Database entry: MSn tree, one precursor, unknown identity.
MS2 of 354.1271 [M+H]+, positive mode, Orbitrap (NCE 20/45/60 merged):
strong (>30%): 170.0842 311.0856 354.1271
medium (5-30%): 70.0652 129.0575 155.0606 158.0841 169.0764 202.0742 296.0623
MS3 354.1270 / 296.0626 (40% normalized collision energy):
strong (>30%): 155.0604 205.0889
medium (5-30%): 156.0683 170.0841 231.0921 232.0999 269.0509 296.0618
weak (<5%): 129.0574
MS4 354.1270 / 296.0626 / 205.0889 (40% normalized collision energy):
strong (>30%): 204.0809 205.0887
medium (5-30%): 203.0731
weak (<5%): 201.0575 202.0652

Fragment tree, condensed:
C19H20N3O2S+, minus C3H8N gives C16H12N2O2S+
Q: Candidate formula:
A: C19H19N3O2S
Q: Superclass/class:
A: Diazinanes / Piperazines
Q: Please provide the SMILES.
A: O=S(=O)(c1ccccc1)c1cnc2c(N3CCNCC3)cccc2c1
Q: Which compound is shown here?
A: Intepirdine
